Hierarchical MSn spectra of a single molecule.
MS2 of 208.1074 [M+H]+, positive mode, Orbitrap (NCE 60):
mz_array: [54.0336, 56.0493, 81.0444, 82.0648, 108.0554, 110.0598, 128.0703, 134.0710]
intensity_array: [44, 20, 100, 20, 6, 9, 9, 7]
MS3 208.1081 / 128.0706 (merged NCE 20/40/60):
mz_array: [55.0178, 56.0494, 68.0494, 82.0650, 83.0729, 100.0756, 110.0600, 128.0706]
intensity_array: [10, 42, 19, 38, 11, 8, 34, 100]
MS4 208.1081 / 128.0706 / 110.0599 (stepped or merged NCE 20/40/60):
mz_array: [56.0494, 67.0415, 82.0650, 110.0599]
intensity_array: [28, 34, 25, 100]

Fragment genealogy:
C10H14N3O2+, minus C4H4N2 gives C6H10NO2+, minus H2O gives C6H8NO+
1. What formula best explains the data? C10H13N3O2
2. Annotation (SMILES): O=C(O)C1CCCN(c2cnccn2)C1
3. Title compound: 1-(Pyrazin-2-yl)piperidine-3-carboxylic acid
